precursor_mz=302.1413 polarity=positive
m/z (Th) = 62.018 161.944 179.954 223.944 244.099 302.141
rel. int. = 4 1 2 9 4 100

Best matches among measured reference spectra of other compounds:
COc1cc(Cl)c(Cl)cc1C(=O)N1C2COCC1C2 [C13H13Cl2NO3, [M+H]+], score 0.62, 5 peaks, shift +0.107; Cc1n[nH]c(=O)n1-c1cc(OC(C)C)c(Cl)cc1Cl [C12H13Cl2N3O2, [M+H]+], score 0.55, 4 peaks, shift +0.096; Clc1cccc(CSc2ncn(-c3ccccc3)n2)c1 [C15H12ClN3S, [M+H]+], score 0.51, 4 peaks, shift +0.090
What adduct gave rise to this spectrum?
[M+H]+
Which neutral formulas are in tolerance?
C9H24ClN5O2S (+0.3 ppm), C15H16FN5O (+0.4 ppm), C15H24FNS2 (+2.0 ppm), C12H17F2N5O2 (-3.3 ppm), C18H15N5 (+4.2 ppm); 13 CHNOPSFCl formulas within 5 ppm
Write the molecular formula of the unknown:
C15H16FN5O
Annotate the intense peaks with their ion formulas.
244.099 C12H11FN5+
Unsaturation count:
10
What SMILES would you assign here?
COCCn1cnc2c(Nc3cc(F)ccc3C)ncnc21
Which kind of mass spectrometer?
Orbitrap ID-X
Energy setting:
NCE 20%
